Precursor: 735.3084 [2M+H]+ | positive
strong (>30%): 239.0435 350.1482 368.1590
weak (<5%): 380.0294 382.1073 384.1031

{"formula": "C18H20F3N3O2", "instrument": "Bruker timsTOF Pro 2", "collision_energy": "stepped 20/40/60 eV", "ccs": "253.9"}
